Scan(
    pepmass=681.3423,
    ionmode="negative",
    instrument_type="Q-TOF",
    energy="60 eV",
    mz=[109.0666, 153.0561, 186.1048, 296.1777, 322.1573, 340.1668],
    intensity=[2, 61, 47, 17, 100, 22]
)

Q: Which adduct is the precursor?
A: [2M-H]-
Q: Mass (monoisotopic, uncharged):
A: 341.1739
Q: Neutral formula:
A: C19H23N3O3
Q: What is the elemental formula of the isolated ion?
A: C38H45N6O6-
Q: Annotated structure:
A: Cc1cc(C)n(-c2cccc(NC(=O)C3CCC(C(=O)O)CC3)c2)n1
